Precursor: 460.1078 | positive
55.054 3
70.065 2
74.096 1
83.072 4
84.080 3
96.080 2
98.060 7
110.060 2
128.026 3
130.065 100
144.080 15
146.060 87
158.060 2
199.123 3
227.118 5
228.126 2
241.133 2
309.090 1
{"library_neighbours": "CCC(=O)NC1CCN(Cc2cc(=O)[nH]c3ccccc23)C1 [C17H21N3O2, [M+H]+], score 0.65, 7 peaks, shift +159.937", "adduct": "[M+H]+", "candidate_formulas": "C26H14ClN7 (+1.3 ppm), C18H15ClF5N7 (+1.7 ppm), C21H19FN3O6P (+2.1 ppm), C22H22ClN3O4S (-3.1 ppm), C14H22N9O3PS2 (-4.2 ppm); 167 CHNOPSFCl formulas within 5 ppm", "formula": "C22H22ClN3O4S", "fragments": "227.118 C14H15N2O+, 130.065 C9H8N+, 98.060 C5H8NO+, 83.072 C5H9N+", "groups": "amide; sulfone; benzene ring; indole; pyrrolidine; aryl chloride", "smiles": "O=C(CS(=O)(=O)c1cn(CC(=O)N2CCCC2)c2ccccc12)Nc1cccc(Cl)c1", "instrument": "Orbitrap ID-X", "collision_energy": "60% (normalized)"}
